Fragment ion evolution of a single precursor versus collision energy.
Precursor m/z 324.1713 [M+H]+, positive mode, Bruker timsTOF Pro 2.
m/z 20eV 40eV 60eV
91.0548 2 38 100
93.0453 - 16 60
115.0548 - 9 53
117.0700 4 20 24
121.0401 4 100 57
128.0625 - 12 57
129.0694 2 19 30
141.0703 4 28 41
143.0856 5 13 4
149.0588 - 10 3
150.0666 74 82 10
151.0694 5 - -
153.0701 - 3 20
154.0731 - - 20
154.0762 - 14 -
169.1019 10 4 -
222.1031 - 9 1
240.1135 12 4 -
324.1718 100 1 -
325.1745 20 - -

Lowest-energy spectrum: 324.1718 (C19H22N3O2+) on top. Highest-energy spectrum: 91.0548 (C7H7+) on top.
Question: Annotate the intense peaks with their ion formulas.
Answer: 240.1135 C14H14N3O+; 153.0701 C12H9+; 150.0666 C7H8N3O+; 143.0856 C11H11+; 141.0703 C11H9+; 129.0694 C10H9+; 128.0625 C10H8+; 121.0401 C6H5N2O+
Question: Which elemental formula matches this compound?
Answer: C19H21N3O2
Question: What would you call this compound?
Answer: 3-methyl-6-{3-phenyl-octahydropyrano[4,3-b]pyrrole-1-carbonyl}pyridazine
Question: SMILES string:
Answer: Cc1ccc(C(=O)N2CC(c3ccccc3)C3COCCC32)nn1
